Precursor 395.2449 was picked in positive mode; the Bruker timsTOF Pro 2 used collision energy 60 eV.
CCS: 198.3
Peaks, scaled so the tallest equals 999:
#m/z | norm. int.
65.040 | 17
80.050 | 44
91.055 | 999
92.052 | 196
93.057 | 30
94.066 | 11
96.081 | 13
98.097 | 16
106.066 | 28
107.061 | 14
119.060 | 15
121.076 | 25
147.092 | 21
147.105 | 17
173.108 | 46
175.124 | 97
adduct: [M+H]+
precursor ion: C23H31N4O2+
formula: C23H30N4O2
rdbe: 11
smiles: O=C(NC1CCN(Cc2ccncc2)CC1)C1CN(Cc2ccccc2)CCO1
